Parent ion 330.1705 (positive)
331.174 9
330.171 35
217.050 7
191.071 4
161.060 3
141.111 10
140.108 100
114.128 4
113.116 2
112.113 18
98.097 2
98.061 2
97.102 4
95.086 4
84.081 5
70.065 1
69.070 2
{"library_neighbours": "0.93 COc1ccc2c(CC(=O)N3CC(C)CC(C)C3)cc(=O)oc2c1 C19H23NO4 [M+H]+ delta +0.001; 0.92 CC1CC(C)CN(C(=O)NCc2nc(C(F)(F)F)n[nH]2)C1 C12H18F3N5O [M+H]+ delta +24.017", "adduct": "[M+H]+", "neutral_mass": "329.1627", "candidate_formulas": "C19H23NO4 (+1.6 ppm), C14H24ClN5O2 (+4.2 ppm), C14H29F2NOS2 (-8.0 ppm), C19H24ClN3 (-8.1 ppm), C13H28ClNO6 (+8.2 ppm); 36 CHNOPSFCl formulas within 10 ppm", "formula": "C19H23NO4", "precursor_ion": "C19H24NO4+", "fragments": "217.050 C12H9O4+; 191.071 C11H11O3+; 140.108 C8H14NO+; 114.128 C7H16N+; 112.113 C7H14N+; 97.102 C7H13+; 95.086 C7H11+; 84.081 C5H10N+", "name": "4-[2-(2-ethylpiperidin-1-yl)-2-oxoethyl]-7-methoxy-2H-chromen-2-one", "smiles": "CCC1CCCCN1C(=O)Cc1cc(=O)oc2cc(OC)ccc12", "instrument": "Bruker timsTOF Pro 2", "collision_energy": "20/40/60 eV combined", "ccs": "181.8"}
